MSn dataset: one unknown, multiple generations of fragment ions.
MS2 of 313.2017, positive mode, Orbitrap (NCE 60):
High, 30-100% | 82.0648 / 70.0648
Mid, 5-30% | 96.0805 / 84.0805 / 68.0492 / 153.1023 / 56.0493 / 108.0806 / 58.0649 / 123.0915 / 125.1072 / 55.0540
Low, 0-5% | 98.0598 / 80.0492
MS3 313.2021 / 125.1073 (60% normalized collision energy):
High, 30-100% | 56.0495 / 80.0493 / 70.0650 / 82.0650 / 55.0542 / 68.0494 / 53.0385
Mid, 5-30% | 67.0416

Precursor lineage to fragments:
C18H25N4O+, minus C11H12N2O gives C7H13N2+
{"adduct": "[M+H]+", "formula": "C18H24N4O", "smiles": "CC(C)c1nc2ccccc2n1C1CN(C2CCCNC2=O)C1"}
